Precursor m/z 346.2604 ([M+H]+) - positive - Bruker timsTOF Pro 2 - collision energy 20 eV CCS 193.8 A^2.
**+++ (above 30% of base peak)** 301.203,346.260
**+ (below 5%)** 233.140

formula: C19H31N5O
precursor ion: C19H32N5O+
fragments: 301.203 C17H25N4O+
smiles: CN(C)CCN(C(=O)C1CCN(c2ncccn2)CC1)C1CCCC1
